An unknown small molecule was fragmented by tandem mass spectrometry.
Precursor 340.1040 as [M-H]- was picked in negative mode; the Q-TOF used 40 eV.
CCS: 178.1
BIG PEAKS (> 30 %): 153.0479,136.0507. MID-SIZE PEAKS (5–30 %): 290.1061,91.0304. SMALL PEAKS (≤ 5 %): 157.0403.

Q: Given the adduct [M-H]-, what is the neutral mass? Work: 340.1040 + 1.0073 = 341.1113 Da.
Candidates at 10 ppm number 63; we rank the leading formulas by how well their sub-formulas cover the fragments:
C10H16N9O3P -0.3 ppm, 100%
C12H19F3N3O3P -1.0 ppm, 100%
C16H18ClF2N3O +1.8 ppm, 100%
C14H14F3N5O2 +3.9 ppm, 100%
Tied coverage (C16H18ClF2N3O / C10H16N9O3P). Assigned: C16H18ClF2N3O | +1.8 ppm | RDBE 8
Product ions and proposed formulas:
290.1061 C15H17ClN3O-, loss of CF2
153.0479 C9H10Cl-, loss of C7H7F2N3O
136.0507 C6H6N3O-, loss of C10H11ClF2
91.0304 C5H3N2-, loss of C11H14ClF2NO
Rough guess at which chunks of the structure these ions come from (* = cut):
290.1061 *n1ccnc1CCNC(=O)C(C)(C)c1cccc(Cl)c1
153.0479 *C(C)(C)c1cccc(Cl)c1
136.0507 *C(=O)NCCc1nccn1*
91.0304 *CCc1nccn1*
Structure: CC(C)(C(=O)NCCc1nccn1C(F)F)c1cccc(Cl)c1 (C16H18ClF2N3O).
Similar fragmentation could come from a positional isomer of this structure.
